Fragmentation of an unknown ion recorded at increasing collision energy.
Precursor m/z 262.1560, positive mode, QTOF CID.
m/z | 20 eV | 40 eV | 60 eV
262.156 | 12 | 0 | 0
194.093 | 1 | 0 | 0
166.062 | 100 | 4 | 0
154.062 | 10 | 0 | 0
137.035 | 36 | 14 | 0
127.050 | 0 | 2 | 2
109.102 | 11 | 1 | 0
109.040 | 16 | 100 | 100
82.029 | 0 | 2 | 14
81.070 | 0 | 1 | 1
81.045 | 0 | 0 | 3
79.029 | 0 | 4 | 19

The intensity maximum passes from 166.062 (C7H8N3O2+) at low energy to 109.040 (C5H5N2O+) at high energy.
1. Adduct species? [M+H]+
2. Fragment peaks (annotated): 166.062 C7H8N3O2+, 154.062 C6H8N3O2+, 137.035 C6H5N2O2+, 109.102 C8H13+, 109.040 C5H5N2O+, 79.029 C4H3N2+
3. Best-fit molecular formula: C14H19N3O2
4. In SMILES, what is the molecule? n1cc(OC)nc(C(=O)N2CC(C)(C)C2C2CC2)c1
